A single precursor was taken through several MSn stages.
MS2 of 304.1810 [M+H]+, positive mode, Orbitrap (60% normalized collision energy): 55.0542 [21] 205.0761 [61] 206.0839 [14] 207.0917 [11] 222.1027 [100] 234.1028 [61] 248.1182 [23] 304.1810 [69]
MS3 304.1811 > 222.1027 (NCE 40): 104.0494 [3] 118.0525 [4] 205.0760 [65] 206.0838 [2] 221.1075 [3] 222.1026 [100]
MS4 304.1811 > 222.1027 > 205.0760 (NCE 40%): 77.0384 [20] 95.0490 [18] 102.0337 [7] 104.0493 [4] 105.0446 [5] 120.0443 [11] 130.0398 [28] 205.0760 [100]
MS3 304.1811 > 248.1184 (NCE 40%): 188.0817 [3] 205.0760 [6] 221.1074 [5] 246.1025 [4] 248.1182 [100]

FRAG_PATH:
C20H22N3+ -(C6H10)-> C14H12N3+ -(H3N)-> C14H9N2+
C20H22N3+ -(C4H8)-> C16H14N3+
formula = C20H21N3
smiles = CC1CCCCN1c1nc(-c2ccccc2)nc2ccccc12
